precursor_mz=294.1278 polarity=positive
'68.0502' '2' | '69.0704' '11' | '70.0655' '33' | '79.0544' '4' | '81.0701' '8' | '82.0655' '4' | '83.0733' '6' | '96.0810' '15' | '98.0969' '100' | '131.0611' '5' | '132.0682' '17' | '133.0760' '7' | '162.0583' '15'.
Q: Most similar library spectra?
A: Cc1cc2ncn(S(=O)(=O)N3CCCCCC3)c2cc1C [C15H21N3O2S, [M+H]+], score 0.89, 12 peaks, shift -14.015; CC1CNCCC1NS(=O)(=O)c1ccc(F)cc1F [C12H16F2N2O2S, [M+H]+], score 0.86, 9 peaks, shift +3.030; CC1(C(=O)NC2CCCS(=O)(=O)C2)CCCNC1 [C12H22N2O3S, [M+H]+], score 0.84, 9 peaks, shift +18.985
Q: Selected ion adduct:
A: [M+H]+
Q: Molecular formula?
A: C14H19N3O2S
Q: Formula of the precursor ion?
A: C14H20N3O2S+
Q: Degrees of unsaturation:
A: 7
Q: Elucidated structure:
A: c1cccc2nc(C)n(S(=O)(=O)N3CCCCCC3)c12
Q: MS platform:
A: Bruker timsTOF Pro 2
Q: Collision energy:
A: 40 eV
Q: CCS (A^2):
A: 162.0
